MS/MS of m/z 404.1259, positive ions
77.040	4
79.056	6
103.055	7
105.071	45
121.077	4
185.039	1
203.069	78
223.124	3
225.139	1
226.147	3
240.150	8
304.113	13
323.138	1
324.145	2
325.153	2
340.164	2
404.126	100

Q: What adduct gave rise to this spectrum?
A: [M+H]+
Q: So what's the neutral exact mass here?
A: 403.1177
Q: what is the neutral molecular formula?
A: C17H20F3N3O3S
Q: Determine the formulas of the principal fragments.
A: 203.069 C10H10F3O+; 77.040 C3H6FO+
Q: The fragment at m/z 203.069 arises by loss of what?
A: C7H11N3O2S
Q: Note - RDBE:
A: 8
Q: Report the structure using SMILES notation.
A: O=S(=O)(NCc1cccc(COCC(F)(F)F)c1)c1cn2c(n1)CCCC2
Q: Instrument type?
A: Bruker timsTOF Pro 2
Q: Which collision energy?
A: 20/40/60 eV combined
Q: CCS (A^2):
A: 179.2
